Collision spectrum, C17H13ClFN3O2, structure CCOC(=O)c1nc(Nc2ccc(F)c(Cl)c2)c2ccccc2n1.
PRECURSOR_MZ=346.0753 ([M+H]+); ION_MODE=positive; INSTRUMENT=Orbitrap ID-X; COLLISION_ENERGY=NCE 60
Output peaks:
<peaks>
90.033 ... 31 [C6H4N+]
129.044 ... 63 [C8H5N2+]
144.001 ... 37 [C6H4ClFN+]
156.996 ... 54
237.069 ... 413
238.077 ... 79 [C14H9FN3+]
272.038 ... 1000 [C14H8ClFN3+]
274.054 ... 122 [C14H10ClFN3+]
</peaks>
